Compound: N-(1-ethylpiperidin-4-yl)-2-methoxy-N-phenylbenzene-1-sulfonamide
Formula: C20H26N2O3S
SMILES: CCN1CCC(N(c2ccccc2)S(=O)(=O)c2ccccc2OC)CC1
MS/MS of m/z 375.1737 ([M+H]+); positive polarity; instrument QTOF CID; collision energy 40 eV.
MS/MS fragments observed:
(84.082, 11)
(96.081, 17)
(110.097, 2)
(111.105, 9)
(112.113, 100)
CCS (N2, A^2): 179.8
